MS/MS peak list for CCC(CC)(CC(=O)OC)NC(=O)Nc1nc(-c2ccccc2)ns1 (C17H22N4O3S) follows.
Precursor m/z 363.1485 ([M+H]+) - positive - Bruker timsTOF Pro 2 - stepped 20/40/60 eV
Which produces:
363.1491: 8 <C17H23N4O3S+>
204.0232: 28 <C9H6N3OS+>
180.0405: 5
178.0442: 100 <C8H8N3S+>
160.1342: 21 <C8H18NO2+>
143.1077: 10 <C8H15O2+>
136.0223: 64
104.0501: 25
83.0859: 4 <C6H11+>
75.0014: 9
